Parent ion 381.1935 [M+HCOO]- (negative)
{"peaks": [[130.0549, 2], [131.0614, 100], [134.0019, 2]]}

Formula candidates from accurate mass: C20H24N4O (+0.8 ppm), C20H29FOS (+8.9 ppm), C17H34ClO2P (-9.5 ppm); 26 CHNOPSFCl formulas within 10 ppm. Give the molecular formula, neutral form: C20H24N4O. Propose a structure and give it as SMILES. Cc1nc2ccccc2n1CCCNC(=O)NC(C)c1ccccc1. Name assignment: 3-[3-(2-methyl-1H-1,3-benzodiazol-1-yl)propyl]-1-(1-phenylethyl)urea. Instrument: Bruker timsTOF Pro 2. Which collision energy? 60 eV. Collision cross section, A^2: 196.3.
